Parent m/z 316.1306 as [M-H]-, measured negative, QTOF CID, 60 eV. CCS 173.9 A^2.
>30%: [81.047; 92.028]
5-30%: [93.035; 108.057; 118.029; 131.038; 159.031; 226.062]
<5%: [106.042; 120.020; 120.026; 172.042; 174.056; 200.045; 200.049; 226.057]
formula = C16H19N3O4
rdbe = 9
smiles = CCOc1ccc(C(=O)Nc2cnn(C(C)(C)C(=O)O)c2)cc1
